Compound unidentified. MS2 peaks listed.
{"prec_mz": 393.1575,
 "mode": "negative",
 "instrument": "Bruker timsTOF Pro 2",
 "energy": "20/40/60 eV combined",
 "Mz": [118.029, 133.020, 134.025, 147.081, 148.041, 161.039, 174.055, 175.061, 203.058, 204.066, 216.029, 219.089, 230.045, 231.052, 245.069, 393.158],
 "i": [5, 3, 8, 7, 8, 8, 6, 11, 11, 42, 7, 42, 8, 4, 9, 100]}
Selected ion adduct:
[M-H]-
What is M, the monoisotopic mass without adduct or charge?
394.1641
Parent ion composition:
C21H21N4O4-
Determine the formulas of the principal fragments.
245.069 C11H9N4O3-; 231.052 C10H7N4O3-; 219.089 C10H11N4O2-; 203.058 C9H7N4O2-; 175.061 C8H7N4O-; 174.055 C10H8NO2-; 147.081 C10H11O-
The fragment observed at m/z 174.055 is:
C10H8NO2-
What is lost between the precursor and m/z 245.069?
C10H12O
Identify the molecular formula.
C21H22N4O4
Compute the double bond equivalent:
13
Q: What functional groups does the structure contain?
amide, methoxy, benzene ring
So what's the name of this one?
N-[5-(2,4-dimethoxyphenyl)-4H-1,2,4-triazol-3-yl]-5,6-dimethyl-2,3-dihydro-1-benzofuran-2-carboxamide
What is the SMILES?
COc1ccc(-c2nnc(NC(=O)C3Cc4cc(C)c(C)cc4O3)[nH]2)c(OC)c1
